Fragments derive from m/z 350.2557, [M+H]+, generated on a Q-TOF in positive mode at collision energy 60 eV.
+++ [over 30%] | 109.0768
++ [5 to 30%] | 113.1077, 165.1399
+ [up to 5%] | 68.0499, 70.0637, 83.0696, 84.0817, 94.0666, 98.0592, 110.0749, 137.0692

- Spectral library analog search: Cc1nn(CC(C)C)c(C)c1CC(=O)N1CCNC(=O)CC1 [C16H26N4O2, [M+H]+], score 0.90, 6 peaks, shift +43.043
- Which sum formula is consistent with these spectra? C18H31N5O2
- Which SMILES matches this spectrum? Cc1nn(CC(C)C)c(C)c1CC(=O)N1CCCN(CC(N)=O)CC1
